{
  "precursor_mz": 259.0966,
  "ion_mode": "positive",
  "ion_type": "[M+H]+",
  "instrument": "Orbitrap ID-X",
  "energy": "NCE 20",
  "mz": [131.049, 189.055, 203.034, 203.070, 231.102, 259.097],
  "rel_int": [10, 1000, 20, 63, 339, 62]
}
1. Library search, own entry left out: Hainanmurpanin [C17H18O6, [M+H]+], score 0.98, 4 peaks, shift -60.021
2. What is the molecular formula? C15H14O4
3. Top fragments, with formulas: 231.102 C14H15O3+; 203.070 C12H11O3+
4. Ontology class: Phenylpropanoids and polyketides / Coumarins and derivatives
5. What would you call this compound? Murralongin
6. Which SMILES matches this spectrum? COc1ccc2ccc(=O)oc2c1C(C=O)=C(C)C
7. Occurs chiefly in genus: Murraya
